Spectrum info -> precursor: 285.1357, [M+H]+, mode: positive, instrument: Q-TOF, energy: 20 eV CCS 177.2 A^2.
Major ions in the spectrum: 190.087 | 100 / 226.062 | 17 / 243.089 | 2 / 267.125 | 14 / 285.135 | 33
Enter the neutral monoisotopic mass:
284.1273
Possible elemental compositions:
C15H16N4O2 (+3.9 ppm), C15H24OS2 (+5.5 ppm), C11H22ClFN2O3 (-6.6 ppm), C12H20N4O2S (-8.0 ppm), C10H16F4N4O (+8.4 ppm); 27 CHNOPSFCl formulas within 10 ppm
Formula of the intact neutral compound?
C15H16N4O2
Assign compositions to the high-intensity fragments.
267.125 C15H15N4O+; 226.062 C12H8N3O2+; 190.087 C11H12NO2+
Neutral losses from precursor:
H2O (water) to 267.125
Write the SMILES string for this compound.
CC(C)NC(=O)c1ccc(C(=O)Nc2cnccn2)cc1
Give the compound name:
N1-(propan-2-yl)-N4-(pyrazin-2-yl)benzene-1,4-dicarboxamide
